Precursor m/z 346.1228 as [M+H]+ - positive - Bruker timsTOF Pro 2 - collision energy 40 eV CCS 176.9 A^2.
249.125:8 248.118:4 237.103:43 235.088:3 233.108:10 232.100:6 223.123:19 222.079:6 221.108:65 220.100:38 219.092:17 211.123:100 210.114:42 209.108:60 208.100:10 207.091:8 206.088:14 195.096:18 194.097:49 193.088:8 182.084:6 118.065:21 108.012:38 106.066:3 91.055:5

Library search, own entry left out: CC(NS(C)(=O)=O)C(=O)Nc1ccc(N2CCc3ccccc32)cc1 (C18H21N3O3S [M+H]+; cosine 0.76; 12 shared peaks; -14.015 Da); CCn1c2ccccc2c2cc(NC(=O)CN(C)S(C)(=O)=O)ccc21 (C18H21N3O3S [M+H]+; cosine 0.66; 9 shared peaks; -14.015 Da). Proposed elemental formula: C17H19N3O3S. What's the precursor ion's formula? C17H20N3O3S+. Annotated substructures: amide; aniline nitrogen; sulfonamide; benzene ring. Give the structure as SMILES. CS(=O)(=O)NCC(=O)Nc1ccccc1N1CCc2ccccc21.
